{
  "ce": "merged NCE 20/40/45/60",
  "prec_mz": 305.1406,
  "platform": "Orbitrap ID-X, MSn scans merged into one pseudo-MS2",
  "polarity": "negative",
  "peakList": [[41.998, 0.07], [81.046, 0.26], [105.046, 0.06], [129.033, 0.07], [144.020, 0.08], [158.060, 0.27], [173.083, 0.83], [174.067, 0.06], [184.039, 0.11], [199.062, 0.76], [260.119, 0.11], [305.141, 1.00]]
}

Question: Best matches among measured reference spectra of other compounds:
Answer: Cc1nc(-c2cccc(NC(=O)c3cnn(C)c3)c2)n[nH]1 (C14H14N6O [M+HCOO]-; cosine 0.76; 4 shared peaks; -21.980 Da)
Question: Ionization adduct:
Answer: [M-H]-
Question: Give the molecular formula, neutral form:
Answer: C18H18N4O
Question: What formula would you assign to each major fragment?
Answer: 199.062 C10H7N4O-, 184.039 C9H4N4O-, 173.083 C9H9N4-, 158.060 C8H6N4-, 105.046 C6H5N2-, 81.046 C4H5N2-, 41.998 CNO-
Question: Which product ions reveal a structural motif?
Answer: 41.998 = cyanate
Question: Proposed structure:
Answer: c1cn(-c2ccc(NC(=O)c3cc(C)ccc3C)cn2)c(C)n1
